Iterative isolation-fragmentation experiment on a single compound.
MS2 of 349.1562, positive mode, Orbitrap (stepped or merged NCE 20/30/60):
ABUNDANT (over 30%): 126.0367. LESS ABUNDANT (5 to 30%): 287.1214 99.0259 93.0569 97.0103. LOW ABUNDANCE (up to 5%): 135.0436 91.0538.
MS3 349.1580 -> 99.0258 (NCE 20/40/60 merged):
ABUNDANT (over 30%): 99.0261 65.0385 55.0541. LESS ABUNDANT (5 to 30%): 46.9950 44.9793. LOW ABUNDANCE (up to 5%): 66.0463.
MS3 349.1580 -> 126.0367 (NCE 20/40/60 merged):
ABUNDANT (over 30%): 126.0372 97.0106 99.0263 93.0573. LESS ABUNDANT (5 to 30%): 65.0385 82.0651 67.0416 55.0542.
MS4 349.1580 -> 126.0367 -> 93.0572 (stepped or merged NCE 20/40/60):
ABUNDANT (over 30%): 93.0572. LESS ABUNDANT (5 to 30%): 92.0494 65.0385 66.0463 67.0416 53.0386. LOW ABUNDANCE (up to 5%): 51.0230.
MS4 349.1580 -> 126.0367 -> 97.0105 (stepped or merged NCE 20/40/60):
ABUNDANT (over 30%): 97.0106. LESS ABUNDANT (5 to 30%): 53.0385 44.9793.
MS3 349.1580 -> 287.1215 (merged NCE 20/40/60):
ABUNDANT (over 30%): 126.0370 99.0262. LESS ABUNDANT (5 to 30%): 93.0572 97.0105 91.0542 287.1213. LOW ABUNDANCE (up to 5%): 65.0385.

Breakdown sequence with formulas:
C18H25N2O3S+ -(C13H18N2O3)-> C5H7S+
C18H25N2O3S+ -(C12H17NO3)-> C6H8NS+ -(HS)-> C6H7N+
C18H25N2O3S+ -(C12H17NO3)-> C6H8NS+ -(CH3N)-> C5H5S+
C18H25N2O3S+ -(C2H6O2)-> C16H19N2OS+
- Precursor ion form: [M+H]+
- Give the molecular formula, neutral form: C18H24N2O3S
- SMILES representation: O=C(NCCCc1ccccc1)NCC(OCCO)c1cccs1
